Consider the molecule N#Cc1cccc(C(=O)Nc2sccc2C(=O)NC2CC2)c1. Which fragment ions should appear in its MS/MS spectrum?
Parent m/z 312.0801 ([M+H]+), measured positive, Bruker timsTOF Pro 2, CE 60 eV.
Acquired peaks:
strong (>30%): 102.034 [C7H4N+] 130.029 [C8H4NO+]
medium (5-30%): 75.023 [C6H3+] 130.041
weak (<5%): 74.013 76.018
Ion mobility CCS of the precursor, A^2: 177.2
